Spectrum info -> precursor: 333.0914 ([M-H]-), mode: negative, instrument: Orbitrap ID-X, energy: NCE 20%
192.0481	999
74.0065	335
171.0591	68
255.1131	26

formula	C16H18N2O4S
precursor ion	C16H17N2O4S-
fragments	192.0481 C10H10NOS-; 171.0591 C7H11N2OS-; 74.0065 C2H4NS-
class	Amino acids, peptides, and analogues
np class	Amino acids and Peptides > β-lactams > Penicillins
groups	carboxylic acid, amide, lactam, thioether, benzene ring
smiles	CC1(C)SC2C(NC(=O)Cc3ccccc3)C(=O)N2C1C(=O)O
name	penicillin g
main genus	Penicillium
